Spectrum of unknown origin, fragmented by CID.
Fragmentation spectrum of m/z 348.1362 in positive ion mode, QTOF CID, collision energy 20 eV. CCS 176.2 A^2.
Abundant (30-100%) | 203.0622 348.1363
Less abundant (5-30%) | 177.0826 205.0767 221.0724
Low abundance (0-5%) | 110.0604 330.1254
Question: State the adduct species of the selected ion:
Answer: [M+H]+
Question: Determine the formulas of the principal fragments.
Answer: 205.0767 C11H10FN2O+, 203.0622 C11H8FN2O+, 177.0826 C10H10FN2+, 110.0604 C6H8NO+
Question: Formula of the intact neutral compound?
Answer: C17H18FN3O4
Question: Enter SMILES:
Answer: Cc1nc2cc(F)cc(C(=O)N3CCOC(CC(=O)O)C3)c2nc1C
